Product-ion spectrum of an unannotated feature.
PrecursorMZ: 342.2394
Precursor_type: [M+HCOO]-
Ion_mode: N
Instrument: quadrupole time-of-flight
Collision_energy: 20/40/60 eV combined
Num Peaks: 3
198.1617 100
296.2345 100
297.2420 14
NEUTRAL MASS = 297.2416
FORMULA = C16H31N3O2
RDBE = 3
GROUPS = amide; tertiary amine; piperidine
SMILES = CCN1CCC(CNC(=O)CNC(=O)CC(C)(C)C)CC1
